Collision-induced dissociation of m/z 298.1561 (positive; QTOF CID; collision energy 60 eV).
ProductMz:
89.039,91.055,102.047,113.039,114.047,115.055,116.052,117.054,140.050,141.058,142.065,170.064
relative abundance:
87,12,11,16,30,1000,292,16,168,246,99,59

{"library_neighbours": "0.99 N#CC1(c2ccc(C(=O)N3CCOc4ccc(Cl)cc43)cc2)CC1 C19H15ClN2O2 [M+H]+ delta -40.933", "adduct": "[M+H]+", "formula": "C17H19N3O2", "smiles": "CC1CN(C(=O)c2ccc(C3(C#N)CC3)cc2)CC1C(N)=O", "name": "(3S,4S)-1-[4-(1-cyanocyclopropyl)benzoyl]-4-methylpyrrolidine-3-carboxamide"}
